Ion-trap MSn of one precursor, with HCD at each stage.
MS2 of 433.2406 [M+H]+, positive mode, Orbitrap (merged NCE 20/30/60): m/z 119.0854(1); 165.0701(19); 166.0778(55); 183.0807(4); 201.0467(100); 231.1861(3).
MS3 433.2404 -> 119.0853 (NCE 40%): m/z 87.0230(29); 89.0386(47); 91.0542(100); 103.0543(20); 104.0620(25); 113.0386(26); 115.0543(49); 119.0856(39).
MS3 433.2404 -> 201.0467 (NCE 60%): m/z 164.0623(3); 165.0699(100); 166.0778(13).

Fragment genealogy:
C28H34ClN2+ -(C19H23ClN2)-> C9H11+
C28H34ClN2+ -(C15H24N2)-> C13H10Cl+
Q: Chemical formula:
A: C28H33ClN2
Q: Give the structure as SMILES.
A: c1(C(c2ccccc2)N2CCN(Cc3ccc(C(C)(C)C)cc3)CC2)ccc(Cl)cc1
Q: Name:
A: Buclizine
